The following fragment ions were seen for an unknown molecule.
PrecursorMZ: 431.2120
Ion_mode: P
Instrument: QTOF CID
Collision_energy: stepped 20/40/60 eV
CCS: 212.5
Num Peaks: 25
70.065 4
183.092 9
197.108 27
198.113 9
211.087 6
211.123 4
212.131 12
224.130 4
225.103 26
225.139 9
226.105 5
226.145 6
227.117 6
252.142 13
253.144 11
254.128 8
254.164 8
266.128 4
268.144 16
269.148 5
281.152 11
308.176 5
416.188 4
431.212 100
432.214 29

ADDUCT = [M+H]+
FORMULA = C22H30N4O3S
SMILES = CCS(=O)(=O)N(C)C1CCN(C(=O)c2cncc(-c3ccc(N(C)C)cc3)c2)CC1
NAME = N-(1-{5-[4-(dimethylamino)phenyl]pyridine-3-carbonyl}piperidin-4-yl)-N-methylethane-1-sulfonamide
